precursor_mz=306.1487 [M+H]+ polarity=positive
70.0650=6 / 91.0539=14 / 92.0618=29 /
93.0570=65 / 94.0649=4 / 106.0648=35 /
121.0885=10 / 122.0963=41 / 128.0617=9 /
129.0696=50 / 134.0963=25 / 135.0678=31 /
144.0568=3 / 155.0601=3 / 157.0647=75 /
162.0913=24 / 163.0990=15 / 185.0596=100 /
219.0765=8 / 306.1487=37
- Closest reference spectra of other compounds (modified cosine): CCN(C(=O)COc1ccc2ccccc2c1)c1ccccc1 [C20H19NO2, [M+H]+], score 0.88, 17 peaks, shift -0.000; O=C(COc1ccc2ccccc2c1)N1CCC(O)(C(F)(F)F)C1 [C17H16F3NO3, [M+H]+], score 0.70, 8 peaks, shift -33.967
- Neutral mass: 305.1416
- Molecular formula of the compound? C20H19NO2
- Any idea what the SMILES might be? CCN(C(=O)COc1cccc2ccccc12)c1ccccc1
- Identify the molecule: N-ethyl-2-(1-naphthyloxy)-N-phenylacetamide
- Instrument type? Orbitrap ID-X
- CE: NCE 20/30/60 merged
